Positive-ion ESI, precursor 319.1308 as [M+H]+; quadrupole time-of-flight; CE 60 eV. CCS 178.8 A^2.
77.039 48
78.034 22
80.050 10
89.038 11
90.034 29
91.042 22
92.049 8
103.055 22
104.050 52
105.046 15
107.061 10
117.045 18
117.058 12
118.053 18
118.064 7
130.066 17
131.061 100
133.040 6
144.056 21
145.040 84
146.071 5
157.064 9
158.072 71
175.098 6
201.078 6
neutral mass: 318.1229
formula: C17H14N6O
fragments: 158.072 C9H8N3+; 145.040 C8H5N2O+; 91.042 C6H5N+; 90.034 C6H4N+; 77.039 C6H5+
smiles: O=C(NCc1ccc(-n2cccn2)nc1)c1n[nH]c2ccccc12
name: N-{[6-(1H-pyrazol-1-yl)pyridin-3-yl]methyl}-1H-indazole-3-carboxamide
